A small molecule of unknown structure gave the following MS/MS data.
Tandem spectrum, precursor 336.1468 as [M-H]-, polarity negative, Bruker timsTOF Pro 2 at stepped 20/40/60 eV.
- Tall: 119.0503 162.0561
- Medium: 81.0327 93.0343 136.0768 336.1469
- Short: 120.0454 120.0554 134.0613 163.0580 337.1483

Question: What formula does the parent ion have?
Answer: C18H18N5O2-
Question: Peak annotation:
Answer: 162.0561 C9H8NO2-, 136.0768 C8H10NO-, 134.0613 C8H8NO-, 120.0454 C7H6NO-, 119.0503 C8H7O-, 93.0343 C6H5O-
Question: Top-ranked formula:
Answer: C18H19N5O2
Question: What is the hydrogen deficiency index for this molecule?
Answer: 12
Question: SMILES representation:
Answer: CC(NC(=O)Nc1cnn(Cc2ccccn2)c1)c1cccc(O)c1
